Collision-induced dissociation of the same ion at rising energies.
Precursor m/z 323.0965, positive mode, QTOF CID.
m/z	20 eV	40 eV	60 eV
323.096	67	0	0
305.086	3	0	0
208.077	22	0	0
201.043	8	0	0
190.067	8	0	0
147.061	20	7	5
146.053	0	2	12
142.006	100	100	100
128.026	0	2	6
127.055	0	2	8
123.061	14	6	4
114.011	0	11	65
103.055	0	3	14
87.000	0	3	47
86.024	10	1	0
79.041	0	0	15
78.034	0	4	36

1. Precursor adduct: [M+H]+
2. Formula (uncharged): C16H16ClFN2O2
3. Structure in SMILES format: c1(F)cccc(C2CC(O)CN2C(=O)c2cc(Cl)cn2C)c1
4. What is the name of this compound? 1-(4-chloro-1-methyl-1H-pyrrole-2-carbonyl)-5-(3-fluorophenyl)pyrrolidin-3-ol
